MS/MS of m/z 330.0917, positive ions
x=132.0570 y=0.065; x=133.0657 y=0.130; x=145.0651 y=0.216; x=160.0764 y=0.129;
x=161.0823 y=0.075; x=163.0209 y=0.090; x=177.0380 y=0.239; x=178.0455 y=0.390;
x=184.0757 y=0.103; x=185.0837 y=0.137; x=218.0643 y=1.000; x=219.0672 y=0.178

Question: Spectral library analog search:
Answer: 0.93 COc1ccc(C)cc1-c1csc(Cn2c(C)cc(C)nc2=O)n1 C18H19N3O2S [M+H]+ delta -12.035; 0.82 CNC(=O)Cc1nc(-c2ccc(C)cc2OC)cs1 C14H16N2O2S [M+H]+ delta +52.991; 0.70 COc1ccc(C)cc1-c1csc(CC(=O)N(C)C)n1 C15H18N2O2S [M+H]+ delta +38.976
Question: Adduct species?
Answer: [M+H]+
Question: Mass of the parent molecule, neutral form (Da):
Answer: 329.0834
Question: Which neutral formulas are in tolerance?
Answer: C11H18F3N3OS2 (+0.3 ppm), C16H15N3O3S (+3.1 ppm), C15H17ClFNO4 (+4.3 ppm); 70 CHNOPSFCl formulas within 10 ppm
Question: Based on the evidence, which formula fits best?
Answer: C16H15N3O3S
Question: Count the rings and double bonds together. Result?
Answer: 11
Question: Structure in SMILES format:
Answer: c1(-c2cc(C)ccc2OC)csc(Cn2ccc(=O)[nH]c2=O)n1
Question: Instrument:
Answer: Bruker timsTOF Pro 2
Question: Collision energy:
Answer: 40 eV
Question: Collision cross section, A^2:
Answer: 174.5
